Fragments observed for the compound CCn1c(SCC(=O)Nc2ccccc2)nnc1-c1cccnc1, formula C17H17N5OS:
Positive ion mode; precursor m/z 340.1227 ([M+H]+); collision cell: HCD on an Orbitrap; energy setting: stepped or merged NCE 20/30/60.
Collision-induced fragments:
247.065[999]
340.122[445]
105.044[327]
132.055[197]
106.028[142]
191.039[141]
104.049[118]
106.065[68]
160.050[52]
162.012[34]
205.054[33]
219.034[32]
133.076[31]
179.039[29]
322.112[26]
219.070[26]
